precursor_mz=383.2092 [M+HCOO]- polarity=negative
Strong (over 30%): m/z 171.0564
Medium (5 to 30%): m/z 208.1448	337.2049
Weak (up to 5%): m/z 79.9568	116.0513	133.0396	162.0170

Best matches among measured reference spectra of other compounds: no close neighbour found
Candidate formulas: C12H28ClFN8 (+0.1 ppm), C20H26N4O (+1.0 ppm), C17H35FOS2 (-1.0 ppm), C10H24F2N10O (+2.2 ppm); 26 CHNOPSFCl formulas within 10 ppm
Which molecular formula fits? C20H26N4O
Which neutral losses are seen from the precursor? CH2O2 (formic acid from the adduct) to 337.2049
What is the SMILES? O=C(NCc1cc2ccccc2[nH]1)N1CC2CN3CCCCC3C2C1
Instrument: Bruker timsTOF Pro 2
Energy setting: 40 eV
Collision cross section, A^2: 199.8
